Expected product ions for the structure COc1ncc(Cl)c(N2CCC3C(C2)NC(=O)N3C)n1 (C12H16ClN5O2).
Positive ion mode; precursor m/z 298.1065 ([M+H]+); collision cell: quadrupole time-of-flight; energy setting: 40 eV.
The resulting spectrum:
strong (>30%): 172.0279 [C6H7ClN3O+] 224.0592 [C10H11ClN3O+] 143.0012 [C5H4ClN2O+] 160.0280 [C5H7ClN3O+] 298.1071 [C12H17ClN5O2+] 139.0869 [C7H11N2O+]
medium (5-30%): 210.0437 [C9H9ClN3O+] 111.0557 [C5H7N2O+] 227.0685 [C9H12ClN4O+] 96.0813 [C6H10N+] 108.0448 [C6H6NO+] 196.0276 [C8H7ClN3O+] 82.0656 [C5H8N+] 267.0657 [C11H12ClN4O2+] 186.0438 [C7H9ClN3O+]
